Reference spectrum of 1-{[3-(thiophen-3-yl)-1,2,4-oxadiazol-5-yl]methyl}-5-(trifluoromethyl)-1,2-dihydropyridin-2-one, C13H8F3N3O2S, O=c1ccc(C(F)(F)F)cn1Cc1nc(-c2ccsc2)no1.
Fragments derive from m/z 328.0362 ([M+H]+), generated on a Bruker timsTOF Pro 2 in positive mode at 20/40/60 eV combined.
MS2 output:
mz: 204.0274, int: 75
mz: 176.0325, int: 55 (C7H5F3NO+)
mz: 148.0377, int: 100 (C6H5F3N+)
mz: 146.0219, int: 19 (C6H3F3N+)
mz: 128.0312, int: 10 (C6H4F2N+)
mz: 126.0156, int: 2 (C6H2F2N+)
mz: 101.0201, int: 4
CCS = 167.6
